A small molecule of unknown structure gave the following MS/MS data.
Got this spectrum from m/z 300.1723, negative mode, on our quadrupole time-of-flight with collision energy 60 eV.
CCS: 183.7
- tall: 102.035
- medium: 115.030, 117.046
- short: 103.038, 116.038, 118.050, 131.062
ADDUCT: [M-H]-
FORMULA: C17H23N3O2
SMILES: CC1CC(CNC(=O)CNc2ccc(C#N)cc2)CC(C)O1
